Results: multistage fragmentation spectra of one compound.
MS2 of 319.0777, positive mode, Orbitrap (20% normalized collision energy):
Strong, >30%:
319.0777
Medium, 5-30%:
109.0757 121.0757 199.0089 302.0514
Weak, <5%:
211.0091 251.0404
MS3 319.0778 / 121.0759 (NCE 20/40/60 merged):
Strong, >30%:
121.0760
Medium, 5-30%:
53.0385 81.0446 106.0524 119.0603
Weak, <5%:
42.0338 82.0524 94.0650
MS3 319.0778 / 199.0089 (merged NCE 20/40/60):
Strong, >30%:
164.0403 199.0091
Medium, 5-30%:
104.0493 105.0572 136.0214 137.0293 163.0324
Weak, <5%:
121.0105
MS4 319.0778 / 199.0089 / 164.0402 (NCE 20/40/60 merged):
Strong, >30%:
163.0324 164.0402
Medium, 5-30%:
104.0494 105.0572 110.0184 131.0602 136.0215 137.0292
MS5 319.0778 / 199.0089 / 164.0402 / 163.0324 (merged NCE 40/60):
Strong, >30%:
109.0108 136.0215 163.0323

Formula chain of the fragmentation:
C15H16ClN4S+, minus C8H7ClN2S gives C7H9N2+
C15H16ClN4S+, minus C7H8N2 gives C8H8ClN2S+, minus Cl gives C8H8N2S+, minus H gives C8H7N2S+
1. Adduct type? [M+H]+
2. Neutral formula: C15H15ClN4S
3. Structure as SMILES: N1(c2nc3c(C)ccc(Cl)c3s2)CC(Cn2ccnc2)C1
